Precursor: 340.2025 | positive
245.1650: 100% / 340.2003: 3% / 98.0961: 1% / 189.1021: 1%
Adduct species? [M+H]+. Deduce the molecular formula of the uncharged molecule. C20H25N3O2. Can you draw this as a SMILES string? Cc1cc(C)cc(NC(=O)N2CCCC(COc3ccncc3)C2)c1. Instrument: Orbitrap ID-X. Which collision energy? NCE 15.
